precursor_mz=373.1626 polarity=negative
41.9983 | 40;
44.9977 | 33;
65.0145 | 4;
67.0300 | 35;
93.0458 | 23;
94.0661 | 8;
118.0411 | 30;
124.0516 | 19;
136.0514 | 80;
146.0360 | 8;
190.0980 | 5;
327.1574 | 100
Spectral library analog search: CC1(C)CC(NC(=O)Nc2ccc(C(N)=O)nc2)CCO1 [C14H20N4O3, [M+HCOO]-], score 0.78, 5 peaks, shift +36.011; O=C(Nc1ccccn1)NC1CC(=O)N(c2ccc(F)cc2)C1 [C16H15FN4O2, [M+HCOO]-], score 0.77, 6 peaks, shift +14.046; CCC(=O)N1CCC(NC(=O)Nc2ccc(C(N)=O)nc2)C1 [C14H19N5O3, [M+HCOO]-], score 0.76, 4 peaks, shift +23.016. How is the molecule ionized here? [M+HCOO]-. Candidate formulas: C16H20N6O2 (-1.1 ppm), C8H22ClFN10O (-2.0 ppm), C11H23F3N6S (-4.0 ppm); 21 CHNOPSFCl formulas within 5 ppm. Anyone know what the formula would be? C16H20N6O2. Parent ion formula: C17H21N6O4-. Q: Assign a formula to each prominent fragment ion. 327.1574 C16H19N6O2-, 136.0514 C6H6N3O-, 118.0411 C6H4N3-, 67.0300 C3H3N2-, 41.9983 CNO-. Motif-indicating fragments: 41.9983 = cyanate. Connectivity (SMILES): CNC(=O)c1ccn(C2CCCN(c3ccncc3C(N)=O)C2)n1. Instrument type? Orbitrap ID-X, MSn scans merged into one pseudo-MS2. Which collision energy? merged NCE 15/20/40/60.
